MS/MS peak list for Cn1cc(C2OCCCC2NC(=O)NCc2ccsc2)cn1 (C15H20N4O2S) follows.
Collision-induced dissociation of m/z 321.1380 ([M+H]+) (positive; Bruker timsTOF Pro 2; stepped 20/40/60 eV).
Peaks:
83.050  2 (C5H7O+) / 83.061  2 (C4H7N2+) / 95.061  27 (C5H7N2+) / 97.011  14 (C5H5S+) / 109.076  5 (C6H9N2+) / 137.072  9 (C7H9N2O+) / 164.119  2 (C9H14N3+) / 165.103  100 (C9H13N2O+) / 182.129  14 (C9H16N3O+) / 321.139  4 (C15H21N4O2S+)
